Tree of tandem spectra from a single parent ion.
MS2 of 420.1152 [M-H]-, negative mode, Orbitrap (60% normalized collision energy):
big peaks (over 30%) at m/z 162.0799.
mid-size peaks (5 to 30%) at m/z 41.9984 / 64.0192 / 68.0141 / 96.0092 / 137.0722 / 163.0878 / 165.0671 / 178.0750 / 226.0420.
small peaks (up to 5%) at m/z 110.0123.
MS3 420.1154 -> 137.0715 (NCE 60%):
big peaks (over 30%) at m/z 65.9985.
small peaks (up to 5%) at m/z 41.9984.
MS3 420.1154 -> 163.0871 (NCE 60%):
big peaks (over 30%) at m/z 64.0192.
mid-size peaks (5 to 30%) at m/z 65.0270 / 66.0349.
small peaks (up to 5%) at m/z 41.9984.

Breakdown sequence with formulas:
C20H23ClN3O3S- -(C13H14ClNO2S)-> C7H9N2O-
C20H23ClN3O3S- -(C11H12ClNO2S)-> C9H11N2O-
FORMULA	C20H24ClN3O3S
SMILES	O=C(c1cc(S(=O)(=O)N2CCCC2Cc2ccccc2Cl)c[nH]1)N1CCCC1
